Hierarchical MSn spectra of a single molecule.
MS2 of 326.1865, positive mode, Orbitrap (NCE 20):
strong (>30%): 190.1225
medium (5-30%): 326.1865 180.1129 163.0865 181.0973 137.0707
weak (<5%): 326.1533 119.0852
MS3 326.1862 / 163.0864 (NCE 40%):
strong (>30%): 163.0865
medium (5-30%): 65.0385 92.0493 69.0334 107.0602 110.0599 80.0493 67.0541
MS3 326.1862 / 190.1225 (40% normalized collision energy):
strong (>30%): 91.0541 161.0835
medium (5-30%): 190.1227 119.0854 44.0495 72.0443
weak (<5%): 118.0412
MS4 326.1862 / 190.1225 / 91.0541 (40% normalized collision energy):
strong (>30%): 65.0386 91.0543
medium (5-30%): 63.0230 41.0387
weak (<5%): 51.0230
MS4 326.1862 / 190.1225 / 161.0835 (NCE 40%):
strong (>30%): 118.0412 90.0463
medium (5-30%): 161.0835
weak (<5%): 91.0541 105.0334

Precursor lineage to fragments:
C19H24N3O2+, minus C10H13NO gives C9H11N2O+
C19H24N3O2+, minus C7H8N2O gives C12H16NO+, minus C5H9NO gives C7H7+
C19H24N3O2+, minus C7H8N2O gives C12H16NO+, minus C2H5 gives C10H11NO+
Question: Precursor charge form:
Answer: [M+H]+
Question: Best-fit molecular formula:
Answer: C19H23N3O2
Question: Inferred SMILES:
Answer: CCC(C(=O)NCCn1cnc(C2CC2)cc1=O)c1ccccc1
